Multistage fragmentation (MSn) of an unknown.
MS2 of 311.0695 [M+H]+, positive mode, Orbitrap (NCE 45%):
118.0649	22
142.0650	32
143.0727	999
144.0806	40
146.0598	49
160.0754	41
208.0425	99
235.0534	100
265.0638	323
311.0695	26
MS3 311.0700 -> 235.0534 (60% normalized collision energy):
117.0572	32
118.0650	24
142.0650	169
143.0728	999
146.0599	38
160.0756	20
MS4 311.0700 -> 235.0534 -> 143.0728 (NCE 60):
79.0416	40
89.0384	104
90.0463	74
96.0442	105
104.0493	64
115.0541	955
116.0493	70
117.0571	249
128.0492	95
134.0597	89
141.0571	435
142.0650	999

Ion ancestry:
C13H15N2O5S+ -(C2H4O3)-> C11H11N2O2S+ -(CH2NO2S)-> C10H9N+
1. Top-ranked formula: C13H14N2O5S
2. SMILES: c12cccnc1c(C)ccc2S(=O)(=O)NCC(O)C(=O)O
3. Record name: (2S)-2-hydroxy-3-(8-methylquinoline-5-sulfonamido)propanoic acid
